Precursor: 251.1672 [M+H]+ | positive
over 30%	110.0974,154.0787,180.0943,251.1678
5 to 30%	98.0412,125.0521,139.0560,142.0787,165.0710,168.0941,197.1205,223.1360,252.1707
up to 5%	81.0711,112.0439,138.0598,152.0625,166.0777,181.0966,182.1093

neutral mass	250.1594
formula	C13H19FN4
precursor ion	C13H20FN4+
smiles	CCc1ncnc(N2CC(NC3CCC3)C2)c1F
instrument	Bruker timsTOF Pro 2
collision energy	stepped 20/40/60 eV
ccs	161.3
